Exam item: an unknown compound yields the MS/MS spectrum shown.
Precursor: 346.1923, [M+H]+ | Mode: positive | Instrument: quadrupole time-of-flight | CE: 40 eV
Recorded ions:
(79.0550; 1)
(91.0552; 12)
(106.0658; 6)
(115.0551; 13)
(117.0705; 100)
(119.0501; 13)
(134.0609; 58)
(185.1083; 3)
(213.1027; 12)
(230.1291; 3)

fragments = 134.0609 C8H8NO+, 117.0705 C9H9+, 115.0551 C9H7+
formula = C22H23N3O
groups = amide; benzene ring; pyrazole
smiles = Cc1cc(C)n(Cc2cccc(C(=O)NC3CCc4ccccc43)c2)n1
